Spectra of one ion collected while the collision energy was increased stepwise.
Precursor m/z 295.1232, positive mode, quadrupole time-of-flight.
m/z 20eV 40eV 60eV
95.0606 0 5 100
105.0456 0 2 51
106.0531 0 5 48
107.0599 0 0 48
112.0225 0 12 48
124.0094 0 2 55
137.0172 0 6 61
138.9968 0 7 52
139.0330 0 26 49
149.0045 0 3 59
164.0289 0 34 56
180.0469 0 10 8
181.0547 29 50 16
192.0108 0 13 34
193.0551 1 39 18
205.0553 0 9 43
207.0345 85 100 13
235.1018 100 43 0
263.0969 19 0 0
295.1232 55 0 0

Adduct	[M+H]+
Fragments	263.0969 C12H15N4OS+, 235.1018 C11H15N4S+, 207.0345 C8H7N4OS+, 205.0553 C9H9N4S+, 193.0551 C8H9N4S+, 181.0547 C7H9N4S+, 164.0289 C7H6N3S+, 139.0330 C6H7N2S+
Formula	C13H18N4O2S
Smiles	CCCC(OC)C(=O)Nc1nc(-c2cnn(C)c2)cs1
Name	2-methoxy-N-[4-(1-methyl-1H-pyrazol-4-yl)-1,3-thiazol-2-yl]pentanamide
